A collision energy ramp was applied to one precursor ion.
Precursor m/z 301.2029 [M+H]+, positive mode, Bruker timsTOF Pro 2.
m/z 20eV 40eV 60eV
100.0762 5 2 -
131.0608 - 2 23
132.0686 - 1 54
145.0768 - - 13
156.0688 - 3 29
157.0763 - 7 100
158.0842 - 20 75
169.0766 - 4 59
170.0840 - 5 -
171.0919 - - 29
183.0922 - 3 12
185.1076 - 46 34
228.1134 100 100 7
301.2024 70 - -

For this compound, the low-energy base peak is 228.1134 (C13H14N3O+) and the high-energy base peak is 157.0763 (C10H9N2+).
formula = C17H24N4O
smiles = CC(C)N(C)C(=O)N1CCC(c2nc3ccccc3[nH]2)CC1
